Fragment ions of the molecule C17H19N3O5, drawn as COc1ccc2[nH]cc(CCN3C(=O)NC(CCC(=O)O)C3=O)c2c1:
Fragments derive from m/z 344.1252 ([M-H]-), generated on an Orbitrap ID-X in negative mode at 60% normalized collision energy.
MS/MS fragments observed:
41.9979|69 CNO-;
59.0131|4 C2H3O2-;
71.0131|10 C3H3O2-;
82.0290|10 C4H4NO-;
99.0191|100 C3H3N2O2-;
100.0395|23 C4H6NO2-;
109.0398|8 C5H5N2O-;
111.0191|58 C4H3N2O2-;
127.0502|48 C5H7N2O2-;
128.0343|8 C5H6NO3-;
144.0444|10 C9H6NO-;
145.0520|3;
153.0294|3 C6H5N2O3-;
157.0520|6
